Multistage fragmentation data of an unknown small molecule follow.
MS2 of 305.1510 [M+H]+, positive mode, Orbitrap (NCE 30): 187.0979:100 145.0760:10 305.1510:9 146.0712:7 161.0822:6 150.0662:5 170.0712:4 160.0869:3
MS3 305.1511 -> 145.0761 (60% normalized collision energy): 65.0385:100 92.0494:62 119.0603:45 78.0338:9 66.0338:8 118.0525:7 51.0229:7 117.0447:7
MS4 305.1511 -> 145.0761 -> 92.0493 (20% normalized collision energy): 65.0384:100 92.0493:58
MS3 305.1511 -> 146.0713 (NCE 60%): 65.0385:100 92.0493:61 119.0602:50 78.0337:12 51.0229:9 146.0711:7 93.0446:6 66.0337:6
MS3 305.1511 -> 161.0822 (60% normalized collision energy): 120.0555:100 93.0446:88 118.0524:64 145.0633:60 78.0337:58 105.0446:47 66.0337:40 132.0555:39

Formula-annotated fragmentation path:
C17H17N6+ -(C8H8N4)-> C9H9N2+ -(C3H3N)-> C6H6N+
C17H17N6+ -(C9H9N3)-> C8H8N3+
C17H17N6+ -(C9H8N2)-> C8H9N4+
FORMULA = C17H16N6
SMILES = Cc1cc2c(N3CC(n4cnc5ccccc54)C3)nccn2n1
